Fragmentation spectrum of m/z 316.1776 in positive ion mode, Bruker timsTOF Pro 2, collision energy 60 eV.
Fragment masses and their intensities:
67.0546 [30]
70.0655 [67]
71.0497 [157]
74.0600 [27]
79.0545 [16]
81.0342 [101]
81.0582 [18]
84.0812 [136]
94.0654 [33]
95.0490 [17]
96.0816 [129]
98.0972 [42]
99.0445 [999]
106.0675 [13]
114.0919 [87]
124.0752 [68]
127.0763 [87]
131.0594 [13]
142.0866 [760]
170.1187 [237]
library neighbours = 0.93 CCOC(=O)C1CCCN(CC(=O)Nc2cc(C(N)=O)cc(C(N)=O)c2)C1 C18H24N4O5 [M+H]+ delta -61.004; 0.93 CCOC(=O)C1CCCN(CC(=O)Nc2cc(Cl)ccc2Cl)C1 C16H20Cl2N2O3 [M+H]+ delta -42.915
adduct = [M+H]+
formula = C16H21N5O2
precursor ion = C16H22N5O2+
diagnostic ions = 84.0812 = tetrahydropyridinium (piperidine type)
name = ethyl 1-[(1-phenyl-1H-1,2,3,4-tetrazol-5-yl)methyl]piperidine-3-carboxylate
smiles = CCOC(=O)C1CCCN(Cc2nnnn2-c2ccccc2)C1
